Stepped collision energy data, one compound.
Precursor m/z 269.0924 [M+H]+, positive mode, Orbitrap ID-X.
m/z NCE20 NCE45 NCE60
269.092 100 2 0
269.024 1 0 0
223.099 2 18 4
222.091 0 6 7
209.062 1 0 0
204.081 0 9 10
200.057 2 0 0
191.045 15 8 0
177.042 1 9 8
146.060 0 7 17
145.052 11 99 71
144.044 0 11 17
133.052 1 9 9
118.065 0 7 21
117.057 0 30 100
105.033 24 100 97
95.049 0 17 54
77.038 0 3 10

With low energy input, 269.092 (C15H13N2O3+) is the prominent product ion; with high energy input, 117.057 (C8H7N+) is.
formula	C15H12N2O3
smiles	O=C(C=CNc1cccc([N+](=O)[O-])c1)c1ccccc1
